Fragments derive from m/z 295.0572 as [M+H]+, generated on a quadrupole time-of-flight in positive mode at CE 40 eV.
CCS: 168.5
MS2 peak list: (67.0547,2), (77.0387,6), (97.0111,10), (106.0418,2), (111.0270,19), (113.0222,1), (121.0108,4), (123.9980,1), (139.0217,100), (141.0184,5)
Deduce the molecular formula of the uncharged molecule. C13H14N2O2S2. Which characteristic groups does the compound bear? amide, thiophene, thiazole. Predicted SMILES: CCc1ccsc1C(=O)Nc1nc2c(s1)COCC2. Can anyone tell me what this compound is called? 3-ethyl-N-{4H,6H,7H-pyrano[4,3-d][1,3]thiazol-2-yl}thiophene-2-carboxamide.
